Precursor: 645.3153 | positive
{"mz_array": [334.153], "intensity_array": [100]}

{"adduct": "[2M+Na]+", "formula": "C18H21N3O2", "fragments": "334.153 C18H21N3NaO2+", "instrument": "Bruker timsTOF Pro 2", "collision_energy": "40 eV", "ccs": "262.8"}
